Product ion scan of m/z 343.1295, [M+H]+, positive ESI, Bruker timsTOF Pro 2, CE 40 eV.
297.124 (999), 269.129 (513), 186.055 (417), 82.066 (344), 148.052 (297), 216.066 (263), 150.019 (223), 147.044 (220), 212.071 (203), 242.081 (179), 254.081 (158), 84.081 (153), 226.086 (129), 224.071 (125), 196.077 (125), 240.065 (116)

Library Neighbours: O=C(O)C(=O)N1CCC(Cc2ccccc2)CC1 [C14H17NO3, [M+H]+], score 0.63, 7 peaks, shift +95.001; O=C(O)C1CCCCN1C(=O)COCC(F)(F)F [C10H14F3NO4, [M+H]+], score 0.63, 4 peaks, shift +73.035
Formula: C18H18N2O5
Smiles: O=C(O)c1ccc(C(=O)N(CC)CC2COc3ccccc3O2)cn1
Name: 5-{[(2,3-dihydro-1,4-benzodioxin-2-yl)methyl](ethyl)carbamoyl}pyridine-2-carboxylic acid
